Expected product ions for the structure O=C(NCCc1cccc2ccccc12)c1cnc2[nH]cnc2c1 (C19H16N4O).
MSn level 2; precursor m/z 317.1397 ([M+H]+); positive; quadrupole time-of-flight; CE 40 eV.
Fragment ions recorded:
115.0548 21
118.0405 231 C6H4N3+
119.0484 879
129.0704 25 C10H9+
136.0512 21
146.0354 999 C7H4N3O+
148.0512 171 C7H6N3O+
153.0707 100 C12H9+
154.0775 51 C12H10+
155.0860 580 C12H11+
163.0622 154 C7H7N4O+
175.0620 131 C8H7N4O+
317.1402 64 C19H17N4O+
Ion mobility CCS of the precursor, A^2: 173.4
